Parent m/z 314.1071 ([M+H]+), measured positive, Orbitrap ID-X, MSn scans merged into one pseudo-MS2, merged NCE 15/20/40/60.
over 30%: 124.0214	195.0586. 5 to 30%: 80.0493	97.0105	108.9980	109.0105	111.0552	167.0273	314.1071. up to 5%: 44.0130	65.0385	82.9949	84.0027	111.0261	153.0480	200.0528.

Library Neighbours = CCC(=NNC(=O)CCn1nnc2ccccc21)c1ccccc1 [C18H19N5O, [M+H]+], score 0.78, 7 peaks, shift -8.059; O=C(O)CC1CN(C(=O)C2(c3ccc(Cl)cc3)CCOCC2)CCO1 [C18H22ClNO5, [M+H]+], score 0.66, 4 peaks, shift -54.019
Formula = C15H15N5OS
Precursor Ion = C15H16N5OS+
Fragments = 195.0586 C9H11N2OS+, 124.0214 C6H6NS+, 111.0552 C5H7N2O+, 109.0105 C6H5S+, 108.9980 C5H3NS+
Smiles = CC(=NNC(=O)CCn1nnc2ccccc21)c1cccs1
Name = 3-(1H-1,2,3-benzotriazol-1-yl)-N'-[1-(2-thienyl)ethylidene]propanohydrazide
